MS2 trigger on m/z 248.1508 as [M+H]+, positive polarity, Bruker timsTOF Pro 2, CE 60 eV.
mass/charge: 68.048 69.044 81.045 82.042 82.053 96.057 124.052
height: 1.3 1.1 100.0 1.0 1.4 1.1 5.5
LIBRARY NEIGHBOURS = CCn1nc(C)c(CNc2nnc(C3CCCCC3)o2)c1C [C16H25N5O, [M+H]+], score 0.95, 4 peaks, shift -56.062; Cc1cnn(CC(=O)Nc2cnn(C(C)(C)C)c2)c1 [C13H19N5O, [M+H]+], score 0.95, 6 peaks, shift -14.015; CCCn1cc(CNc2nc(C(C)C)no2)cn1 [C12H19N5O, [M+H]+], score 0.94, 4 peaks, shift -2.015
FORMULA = C12H17N5O
SMILES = c1(CNc2nc(C3CC3)no2)cnn(CCC)c1
